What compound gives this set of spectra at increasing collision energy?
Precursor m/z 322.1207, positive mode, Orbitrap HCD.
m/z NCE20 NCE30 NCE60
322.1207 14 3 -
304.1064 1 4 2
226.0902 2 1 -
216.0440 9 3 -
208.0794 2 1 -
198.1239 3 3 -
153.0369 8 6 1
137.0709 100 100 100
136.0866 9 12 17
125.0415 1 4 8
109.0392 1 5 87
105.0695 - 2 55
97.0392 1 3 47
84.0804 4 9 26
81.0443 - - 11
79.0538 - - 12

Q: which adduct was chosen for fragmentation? [M+H]+. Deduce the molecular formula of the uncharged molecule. C15H19N3O3S. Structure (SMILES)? Cc1ccc(S(=O)(=O)NCCCn2ncccc2=O)c(C)c1.
